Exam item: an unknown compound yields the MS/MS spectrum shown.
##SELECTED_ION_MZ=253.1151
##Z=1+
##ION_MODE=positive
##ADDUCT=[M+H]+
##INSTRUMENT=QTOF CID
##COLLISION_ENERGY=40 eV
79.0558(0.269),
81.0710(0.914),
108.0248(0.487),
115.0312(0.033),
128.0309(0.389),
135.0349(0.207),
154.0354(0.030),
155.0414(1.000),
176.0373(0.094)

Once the [M+H]+ adduct is accounted for, M = 253.1151 - 1.0073 = 252.1078 Da.
Accurate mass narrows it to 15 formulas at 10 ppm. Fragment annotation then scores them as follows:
C8H20N4OS2 -0.1 ppm, 89%
C13H14F2N2O +1.6 ppm, 97%
C9H21N2O2PS +6.7 ppm, 90%
C6H11F3N8 +7.7 ppm, 85%
C8H17FN4O2S +8.7 ppm, 80%
Flag: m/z 154.0354 has no C9H21N2O2PS-derived formula; C13H14F2N2O gives C7H4F2N2+.
With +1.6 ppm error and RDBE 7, C13H14F2N2O fits the fragments better than the alternatives.
Top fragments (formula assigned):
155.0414 C7H5F2N2+, loss of C6H10O
135.0349 C7H4FN2+, loss of C6H11FO
128.0309 C6H4F2N+, loss of C7H11NO
108.0248 C6H3FN+, loss of C7H12FNO
81.0710 C6H9+, loss of C7H6F2N2O
Parts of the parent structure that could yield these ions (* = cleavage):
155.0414 *Nc1c(F)cc(C#N)cc1F
128.0309 *Nc1c(F)cc(*)cc1F
81.0710 *C1CCC(*)CC1
Formula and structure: C13H14F2N2O; N#Cc1cc(F)c(NC2CCC(O)CC2)c(F)c1
